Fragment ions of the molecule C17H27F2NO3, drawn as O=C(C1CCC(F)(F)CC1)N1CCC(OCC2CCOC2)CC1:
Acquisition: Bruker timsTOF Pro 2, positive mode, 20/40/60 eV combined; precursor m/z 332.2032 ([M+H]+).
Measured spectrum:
[312.198,1000] [C17H27FNO3+]  [332.204,726] [C17H28F2NO3+]  [84.081,607] [C5H10N+]  [99.061,425] [C6H8F+]  [210.129,216] [C12H17FNO+]  [79.054,158] [C6H7+]  [168.082,150] [C9H11FNO+]  [186.150,100] [C10H20NO2+]  [230.136,83] [C12H18F2NO+]  [77.038,75] [C6H5+]  [119.067,47] [C6H9F2+]  [138.092,21] [C8H12NO+].
Ion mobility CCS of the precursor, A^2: 174.5
